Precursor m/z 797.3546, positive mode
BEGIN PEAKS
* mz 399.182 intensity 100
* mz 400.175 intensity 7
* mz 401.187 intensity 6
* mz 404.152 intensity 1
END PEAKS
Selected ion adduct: [2M+H]+. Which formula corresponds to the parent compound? C24H22N4O2. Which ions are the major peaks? 399.182 C24H23N4O2+. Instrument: Bruker timsTOF Pro 2. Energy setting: 40 eV. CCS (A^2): 281.5.
